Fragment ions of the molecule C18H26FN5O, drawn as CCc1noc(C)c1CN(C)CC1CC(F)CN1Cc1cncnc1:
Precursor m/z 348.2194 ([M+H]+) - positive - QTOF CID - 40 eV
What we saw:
# STRONG
96.045 [C5H6NO+] 194.109 [C10H13FN3+]
# MEDIUM
93.045 [C5H5N2+] 95.060 [C5H7N2+] 124.076 [C7H10NO+] 153.035
# WEAK
131.098 [C6H12FN2+]
Collision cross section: 176.8
